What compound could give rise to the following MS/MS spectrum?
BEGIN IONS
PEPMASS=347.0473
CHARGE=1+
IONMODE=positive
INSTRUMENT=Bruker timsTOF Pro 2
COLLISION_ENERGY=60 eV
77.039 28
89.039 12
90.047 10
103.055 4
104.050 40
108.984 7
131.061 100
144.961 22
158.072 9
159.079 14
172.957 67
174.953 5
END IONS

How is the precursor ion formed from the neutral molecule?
[M+H]+
Formula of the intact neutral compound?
C16H12Cl2N4O
Which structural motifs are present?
amide, benzene ring, aryl chloride
Compound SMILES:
O=C(NCc1cccc(-n2cncn2)c1)c1c(Cl)cccc1Cl
